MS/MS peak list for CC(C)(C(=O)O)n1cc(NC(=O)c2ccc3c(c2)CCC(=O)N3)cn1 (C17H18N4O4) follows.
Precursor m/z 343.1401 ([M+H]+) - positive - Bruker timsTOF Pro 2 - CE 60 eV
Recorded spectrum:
**abundant (> 30 %)** 118.066 146.060 174.056
**less abundant (5–30 %)** 91.055 104.050 117.058
**low abundance (≤ 5 %)** 77.039 132.045 157.076 185.072
Ion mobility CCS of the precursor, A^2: 192.8
